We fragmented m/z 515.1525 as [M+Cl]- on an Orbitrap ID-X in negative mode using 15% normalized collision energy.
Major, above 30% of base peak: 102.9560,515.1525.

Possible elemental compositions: C25H28N4O4S (-0.1 ppm), C19H27F3N4O7 (-0.2 ppm), C14H33N4O12P (-0.3 ppm), C26H29F4O2P (-2.1 ppm), C23H30F5O3P (-4.5 ppm); 155 CHNOPSFCl formulas within 5 ppm
What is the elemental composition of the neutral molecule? C25H28N4O4S
